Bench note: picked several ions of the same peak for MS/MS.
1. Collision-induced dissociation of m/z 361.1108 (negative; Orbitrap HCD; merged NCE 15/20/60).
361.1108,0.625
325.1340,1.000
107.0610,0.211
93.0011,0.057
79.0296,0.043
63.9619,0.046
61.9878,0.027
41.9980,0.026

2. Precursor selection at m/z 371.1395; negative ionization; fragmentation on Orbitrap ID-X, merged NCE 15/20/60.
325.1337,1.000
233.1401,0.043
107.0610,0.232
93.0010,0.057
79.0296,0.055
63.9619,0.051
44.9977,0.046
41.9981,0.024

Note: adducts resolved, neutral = 326.1414 from 361.1108 as [M+Cl]-, 326.1413 from 371.1395 as [M+HCOO]-.
{"formula": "C14H22N4O3S", "fragments": "from the [M+Cl]- precursor, 325.1340 C14H21N4O3S-; 107.0610 C6H7N2-; 93.0011 C2H5O2S-; 79.0296 C4H3N2-; 63.9619 O2S-", "smiles": "CCc1ncncc1C(=O)NC1CCN(S(=O)(=O)CC)CC1"}
